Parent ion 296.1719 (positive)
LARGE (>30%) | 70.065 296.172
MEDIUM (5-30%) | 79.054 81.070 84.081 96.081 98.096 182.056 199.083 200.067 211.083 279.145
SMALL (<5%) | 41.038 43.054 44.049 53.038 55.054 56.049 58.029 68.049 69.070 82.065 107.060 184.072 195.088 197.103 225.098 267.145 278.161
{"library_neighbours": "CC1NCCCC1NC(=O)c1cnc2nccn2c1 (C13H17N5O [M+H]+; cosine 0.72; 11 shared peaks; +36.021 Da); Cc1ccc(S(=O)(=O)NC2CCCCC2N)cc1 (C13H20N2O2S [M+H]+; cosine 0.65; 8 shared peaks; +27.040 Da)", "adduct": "[M+H]+", "candidate_formulas": "C13H21N5O3 (+0.6 ppm), C13H29NO2S2 (+2.2 ppm), C11H26N3O4P (-5.0 ppm); 6 CHNOPSFCl formulas within 5 ppm", "formula": "C13H21N5O3", "neutral_losses": "H3N (ammonia) to 279.145", "diagnostic_ions": "70.065 = pyrrolinium (proline/pyrrolidine immonium)", "name": "1-[5-methyl-1-(4-nitro-5-propyl-1H-pyrazole-3-carbonyl)pyrrolidin-3-yl]methanamine", "smiles": "CCCc1[nH]nc(C(=O)N2CC(CN)CC2C)c1[N+](=O)[O-]", "instrument": "Orbitrap ID-X", "collision_energy": "merged NCE 20/30/60"}
